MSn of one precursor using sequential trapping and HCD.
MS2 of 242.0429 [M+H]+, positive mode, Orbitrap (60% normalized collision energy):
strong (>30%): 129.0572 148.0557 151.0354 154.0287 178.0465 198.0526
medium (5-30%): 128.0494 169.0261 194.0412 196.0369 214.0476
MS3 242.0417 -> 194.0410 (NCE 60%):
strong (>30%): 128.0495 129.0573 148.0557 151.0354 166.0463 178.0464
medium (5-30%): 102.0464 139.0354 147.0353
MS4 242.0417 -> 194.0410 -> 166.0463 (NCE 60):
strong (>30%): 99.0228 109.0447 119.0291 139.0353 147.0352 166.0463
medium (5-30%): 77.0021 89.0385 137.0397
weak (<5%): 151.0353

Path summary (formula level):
C11H7F3NO2+ -(CHFO)-> C10H6F2NO+ -(CO)-> C9H6F2N+
1. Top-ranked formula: C11H6F3NO2
2. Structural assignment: O=C(O)c1cnc2ccccc2c1C(F)(F)F
